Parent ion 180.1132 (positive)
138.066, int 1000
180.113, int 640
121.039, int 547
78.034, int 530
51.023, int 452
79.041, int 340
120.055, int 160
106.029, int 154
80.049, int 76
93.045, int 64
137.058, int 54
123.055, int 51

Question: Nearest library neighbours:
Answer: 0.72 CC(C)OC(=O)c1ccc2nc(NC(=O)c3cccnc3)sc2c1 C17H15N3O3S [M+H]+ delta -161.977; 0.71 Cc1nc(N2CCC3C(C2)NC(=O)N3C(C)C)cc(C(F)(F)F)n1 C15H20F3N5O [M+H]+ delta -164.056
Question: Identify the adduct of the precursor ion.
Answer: [M+H]+
Question: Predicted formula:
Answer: C9H13N3O
Question: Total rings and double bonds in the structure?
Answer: 5
Question: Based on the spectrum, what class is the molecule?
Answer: Pyridinecarboxylic acids and derivatives
Question: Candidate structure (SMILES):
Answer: CC(C)NNC(=O)c1ccncc1
Question: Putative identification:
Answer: iproniazid
Question: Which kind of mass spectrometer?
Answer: Orbitrap ID-X, MSn scans merged into one pseudo-MS2
Question: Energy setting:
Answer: merged NCE 15/20/30/40/60
